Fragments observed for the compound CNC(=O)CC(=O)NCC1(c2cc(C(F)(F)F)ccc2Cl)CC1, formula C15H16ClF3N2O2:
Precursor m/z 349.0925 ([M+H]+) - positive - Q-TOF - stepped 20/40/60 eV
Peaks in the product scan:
100.0397[0.48] <C4H6NO2+>; 117.0661[0.55] <C4H9N2O2+>; 128.0623[0.25] <C10H8+>;
129.0701[0.79] <C10H9+>; 143.0063[0.11]; 164.0391[0.09];
177.0514[0.50] <C11H7F2+>; 184.9968[0.09] <C9H4ClF2+>; 193.0068[0.70];
194.0782[0.13]; 197.0578[0.28] <C11H8F3+>; 198.0654[0.72];
205.0031[0.09] <C9H5ClF3+>; 213.0282[0.18] <C11H8ClF2+>; 233.0342[1.00] <C11H9ClF3+>;
250.0609[0.52] <C11H12ClF3N+>; 289.0744[0.39] <C15H14ClN2O2+>; 309.0808[0.14] <C15H15ClFN2O2+>;
331.0824[0.15] <C15H15ClF3N2O+>; 349.0930[0.45] <C15H17ClF3N2O2+>
Ion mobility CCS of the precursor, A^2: 174.1
